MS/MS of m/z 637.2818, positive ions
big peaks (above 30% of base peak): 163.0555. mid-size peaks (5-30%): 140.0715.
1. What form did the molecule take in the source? [2M+H]+
2. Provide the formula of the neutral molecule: C17H19FN2O3
3. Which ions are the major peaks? 163.0555 C10H8FO+
4. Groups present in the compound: amide, lactam, benzene ring, furan, aryl fluoride
5. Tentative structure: Cc1c(CNC(=O)C2CCN(C)C(=O)C2)oc2ccc(F)cc12
6. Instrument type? Bruker timsTOF Pro 2
7. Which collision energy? 60 eV
8. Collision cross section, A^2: 230.9
